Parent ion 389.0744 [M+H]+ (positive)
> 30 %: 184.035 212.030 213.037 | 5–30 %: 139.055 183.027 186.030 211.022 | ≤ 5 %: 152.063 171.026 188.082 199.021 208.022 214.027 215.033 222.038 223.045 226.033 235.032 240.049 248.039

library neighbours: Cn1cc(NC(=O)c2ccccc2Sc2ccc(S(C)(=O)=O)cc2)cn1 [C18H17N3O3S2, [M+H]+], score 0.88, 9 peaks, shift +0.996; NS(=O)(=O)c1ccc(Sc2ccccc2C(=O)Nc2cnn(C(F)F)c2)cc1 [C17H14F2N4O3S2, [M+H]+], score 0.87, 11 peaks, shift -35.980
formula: C17H16N4O3S2
precursor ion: C17H17N4O3S2+
fragments: 213.037 C13H9OS+, 211.022 C13H7OS+, 188.082 C10H10N3O+, 184.035 C12H8S+, 183.027 C12H7S+
smiles: O=C(Nc1ccn(C)n1)c1ccccc1Sc1ccc(S(N)(=O)=O)cc1
instrument: Bruker timsTOF Pro 2
collision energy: 60 eV
ccs: 176.1
